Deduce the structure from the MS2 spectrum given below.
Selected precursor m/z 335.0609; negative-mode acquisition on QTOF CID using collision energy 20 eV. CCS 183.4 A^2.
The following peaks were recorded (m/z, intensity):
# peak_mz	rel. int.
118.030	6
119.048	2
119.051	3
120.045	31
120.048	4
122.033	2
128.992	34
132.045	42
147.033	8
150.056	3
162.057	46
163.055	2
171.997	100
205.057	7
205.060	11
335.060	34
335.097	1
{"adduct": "[M-H]-", "formula": "C16H14ClFN2O3", "smiles": "C(Oc1ccc(CNC(=O)c2cccc(F)c2Cl)cc1)C(N)=O"}
